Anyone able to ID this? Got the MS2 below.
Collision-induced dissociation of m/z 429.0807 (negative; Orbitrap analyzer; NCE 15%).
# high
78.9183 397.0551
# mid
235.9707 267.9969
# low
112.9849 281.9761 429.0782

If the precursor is [M-H]-, then M = 429.0807 + 1.0073 = 430.0880 Da.
Elemental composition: C21H23BrN2O3, -2.9 ppm, RDBE 11.
Product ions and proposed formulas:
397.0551 C20H18BrN2O2-, loss of methanol (CH4O)
267.9969 C11H11BrNO2-, loss of C10H11NO
235.9707 C10H7BrNO-, loss of C11H15NO2
78.9183 Br-, loss of C21H22N2O3; bromide
Annotation: COC(=O)N1CCc2ccc(Br)cc2C1C(=O)Nc1c(C)cc(C)cc1C, C21H23BrN2O3
